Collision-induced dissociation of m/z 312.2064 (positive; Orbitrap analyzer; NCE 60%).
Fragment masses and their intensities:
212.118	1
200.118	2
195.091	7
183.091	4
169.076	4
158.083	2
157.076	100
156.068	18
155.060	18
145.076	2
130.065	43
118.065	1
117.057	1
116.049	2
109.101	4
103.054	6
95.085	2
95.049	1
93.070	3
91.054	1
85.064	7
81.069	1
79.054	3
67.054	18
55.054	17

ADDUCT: [M+H]+
NEUTRAL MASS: 311.1998
PRECURSOR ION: C19H26N3O+
FRAGMENTS: 195.091 C13H11N2+; 157.076 C10H9N2+; 156.068 C10H8N2+; 155.060 C10H7N2+; 130.065 C9H8N+; 85.064 C5H9O+; 67.054 C5H7+; 55.054 C4H7+
FORMULA: C19H25N3O
RDBE: 9
GROUPS: secondary amine; benzene ring; imidazole
SMILES: c1ccc(-n2ccnc2)c(CNC2CCOC3(CCCC3)C2)c1
